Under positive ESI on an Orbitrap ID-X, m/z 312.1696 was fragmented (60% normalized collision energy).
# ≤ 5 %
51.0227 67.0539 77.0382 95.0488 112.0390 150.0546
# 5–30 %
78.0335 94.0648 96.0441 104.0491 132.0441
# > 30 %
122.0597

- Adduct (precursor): [M+H]+
- Molecular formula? C18H21N3O2
- Give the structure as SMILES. CCOc1cccnc1C(=O)N1CCC(Cc2ccncc2)C1
